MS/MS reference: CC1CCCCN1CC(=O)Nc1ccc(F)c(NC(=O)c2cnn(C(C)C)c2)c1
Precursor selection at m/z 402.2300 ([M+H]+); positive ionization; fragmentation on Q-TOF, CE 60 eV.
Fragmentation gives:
1) 83.0855, 5 = C6H11+
2) 84.0809, 6 = C5H10N+
3) 95.0244, 4 = C4H3N2O+
4) 112.1126, 100 = C7H14N+
CCS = 204.7
